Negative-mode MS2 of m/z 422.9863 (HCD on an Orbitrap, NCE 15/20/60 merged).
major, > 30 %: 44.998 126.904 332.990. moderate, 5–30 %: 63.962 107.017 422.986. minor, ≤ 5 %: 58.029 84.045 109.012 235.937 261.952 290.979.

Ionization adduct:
[M+HCOO]-
Write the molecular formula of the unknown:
C12H12FIN2O3
What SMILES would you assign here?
CC(=O)NCC1CN(c2ccc(I)c(F)c2)C(=O)O1
